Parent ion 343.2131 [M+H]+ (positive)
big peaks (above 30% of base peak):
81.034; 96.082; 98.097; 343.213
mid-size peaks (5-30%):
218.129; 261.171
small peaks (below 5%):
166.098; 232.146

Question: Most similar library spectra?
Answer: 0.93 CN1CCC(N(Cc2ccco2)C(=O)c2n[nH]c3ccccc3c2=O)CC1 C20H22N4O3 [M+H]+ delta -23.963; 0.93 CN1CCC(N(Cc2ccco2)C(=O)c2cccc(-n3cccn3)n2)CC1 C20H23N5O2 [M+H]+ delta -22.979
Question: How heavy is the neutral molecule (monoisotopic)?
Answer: 342.2056
Question: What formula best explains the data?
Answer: C19H26N4O2
Question: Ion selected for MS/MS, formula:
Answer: C19H27N4O2+
Question: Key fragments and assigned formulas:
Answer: 98.097 C6H12N+; 96.082 C6H10N+; 81.034 C5H5O+
Question: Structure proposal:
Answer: CN1CCC(N(Cc2ccco2)C(=O)c2cc(N(C)C)ccn2)CC1
Question: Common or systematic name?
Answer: 4-(dimethylamino)-N-[(furan-2-yl)methyl]-N-(1-methylpiperidin-4-yl)pyridine-2-carboxamide
Question: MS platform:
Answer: Bruker timsTOF Pro 2
Question: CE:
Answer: 20 eV
Question: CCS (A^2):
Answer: 184.4
